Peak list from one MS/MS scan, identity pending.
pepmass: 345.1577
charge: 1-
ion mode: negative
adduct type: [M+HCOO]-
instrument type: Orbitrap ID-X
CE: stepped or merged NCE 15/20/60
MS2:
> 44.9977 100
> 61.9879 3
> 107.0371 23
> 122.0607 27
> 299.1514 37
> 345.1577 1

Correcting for [M+HCOO]-, the parent compound comes out at 345.1577 - 44.9982 = 300.1595 Da.
There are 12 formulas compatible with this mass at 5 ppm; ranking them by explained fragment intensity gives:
C13H21FN4O3 -0.9 ppm, 100%
C16H20N4O2 +2.9 ppm, 100%
C9H20N10S +0.6 ppm, 99%
Explained-intensity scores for C16H20N4O2 and C13H21FN4O3 are indistinguishable; the molecular formula is C16H20N4O2 (+2.9 ppm, RDBE 9).
Identify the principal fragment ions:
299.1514 C16H19N4O2-, loss of formic acid from the adduct (CH2O2)
122.0607 C7H8NO-, loss of C10H13N3O3
Output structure COc1cccc(NC(=O)NC2CCCc3nn(C)cc32)c1, formula C16H20N4O2.
